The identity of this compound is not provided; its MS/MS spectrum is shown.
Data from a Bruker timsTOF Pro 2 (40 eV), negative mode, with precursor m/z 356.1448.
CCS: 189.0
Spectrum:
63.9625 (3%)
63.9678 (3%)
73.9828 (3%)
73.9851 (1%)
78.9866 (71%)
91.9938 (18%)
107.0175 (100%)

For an [M-H]- ion, the uncharged species has mass 356.1448 + 1.0073 = 357.1521 Da.
Formula: C16H24FN3O3S, -0.5 ppm, RDBE 6 (one of 65 candidates at 10 ppm).
Consistent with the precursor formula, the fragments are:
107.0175 C3H7O2S-, loss of C13H16FN3O
78.9866 CH3O2S-, loss of C15H20FN3O
Possible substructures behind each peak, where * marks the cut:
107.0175 *C(C)S(C)(=O)=O
78.9866 *S(C)(=O)=O
The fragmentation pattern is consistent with CC(C(=O)NCCN1CCN(c2ccc(F)cc2)CC1)S(C)(=O)=O, formula C16H24FN3O3S.
